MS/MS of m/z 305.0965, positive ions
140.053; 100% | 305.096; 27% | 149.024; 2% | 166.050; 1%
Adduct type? [M+H]+. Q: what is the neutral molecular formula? C15H16N2O3S. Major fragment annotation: 140.053 C7H10NS+. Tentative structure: c1cc(C(=O)O)ccc1C(=O)NCC(C)c1nc(C)cs1. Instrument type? Bruker timsTOF Pro 2. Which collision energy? 20 eV. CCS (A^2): 173.3.
